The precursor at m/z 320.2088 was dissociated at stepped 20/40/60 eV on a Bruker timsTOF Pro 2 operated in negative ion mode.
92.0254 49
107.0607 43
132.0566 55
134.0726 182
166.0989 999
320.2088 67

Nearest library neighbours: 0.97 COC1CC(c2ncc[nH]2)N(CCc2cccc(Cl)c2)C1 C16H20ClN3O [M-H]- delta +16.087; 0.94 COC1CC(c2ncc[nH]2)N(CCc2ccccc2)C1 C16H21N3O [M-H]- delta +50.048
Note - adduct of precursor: [M-H]-
Which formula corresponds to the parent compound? C16H27N5O2
Neutral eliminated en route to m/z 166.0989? C8H14N2O
Propose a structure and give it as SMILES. COC1CC(c2ncc[nH]2)N(CCC(=O)N2CCN(C)CC2)C1
Compound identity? 3-[(4R)-2-(1H-imidazol-2-yl)-4-methoxypyrrolidin-1-yl]-1-(4-methylpiperazin-1-yl)propan-1-one
